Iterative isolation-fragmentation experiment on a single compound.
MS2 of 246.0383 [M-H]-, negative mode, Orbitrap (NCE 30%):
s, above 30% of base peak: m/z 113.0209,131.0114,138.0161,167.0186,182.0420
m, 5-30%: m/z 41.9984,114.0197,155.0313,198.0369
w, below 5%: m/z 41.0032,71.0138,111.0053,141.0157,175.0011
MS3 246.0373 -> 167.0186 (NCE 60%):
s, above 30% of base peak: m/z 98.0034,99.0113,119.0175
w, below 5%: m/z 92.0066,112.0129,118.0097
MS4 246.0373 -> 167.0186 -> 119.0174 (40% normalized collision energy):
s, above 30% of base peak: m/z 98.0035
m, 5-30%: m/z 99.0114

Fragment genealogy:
C10H7F3NO3- -(C2H4FO2)-> C8H3F2NO- -(CHFO)-> C7H2FN-
formula	C10H8F3NO3
smiles	CC(NC(=O)c1ccc(F)c(F)c1F)C(=O)O
